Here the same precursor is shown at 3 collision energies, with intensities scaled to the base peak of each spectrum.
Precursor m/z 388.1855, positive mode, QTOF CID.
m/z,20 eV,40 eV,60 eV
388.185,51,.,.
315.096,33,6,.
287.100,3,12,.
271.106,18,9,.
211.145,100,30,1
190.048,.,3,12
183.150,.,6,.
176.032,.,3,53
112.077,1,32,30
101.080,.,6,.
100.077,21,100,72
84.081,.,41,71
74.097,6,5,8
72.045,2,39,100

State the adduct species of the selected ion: [M+H]+. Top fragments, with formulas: 315.096 C14H14F3N2O3+; 287.100 C13H14F3N2O2+; 271.106 C13H14F3N2O+; 190.048 C8H7F3NO+; 176.032 C7H5F3NO+; 112.077 C6H10NO+; 100.077 C5H10NO+; 84.081 C5H10N+. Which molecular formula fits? C18H24F3N3O3. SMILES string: CCN(CC)C(=O)N1CCCC(C(=O)Nc2ccc(OC(F)(F)F)cc2)C1.
